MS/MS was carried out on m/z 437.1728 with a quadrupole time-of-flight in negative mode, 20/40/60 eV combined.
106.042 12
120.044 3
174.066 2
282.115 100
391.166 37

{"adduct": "[M+HCOO]-", "neutral_mass": "392.1736", "candidate_formulas": "C23H24N2O4 (+2.5 ppm), C17H33N2O2PS2 (+6.3 ppm), C19H20N8O2 (+9.4 ppm); 107 CHNOPSFCl formulas within 10 ppm", "formula": "C23H24N2O4", "neutral_losses": "CH2O2 (formic acid from the adduct) to 391.166", "smiles": "Cc1noc(C)c1COc1ccc(CC(=O)NC2CCOc3ccccc32)cc1"}
